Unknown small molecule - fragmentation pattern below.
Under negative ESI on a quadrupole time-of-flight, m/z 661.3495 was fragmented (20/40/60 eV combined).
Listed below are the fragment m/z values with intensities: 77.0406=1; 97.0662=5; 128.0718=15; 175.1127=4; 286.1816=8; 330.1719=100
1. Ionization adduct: [2M-H]-
2. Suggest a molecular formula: C19H25NO4
3. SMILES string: O=C(O)C1CCCN(C(=O)C(OC2CCCC2)c2ccccc2)C1
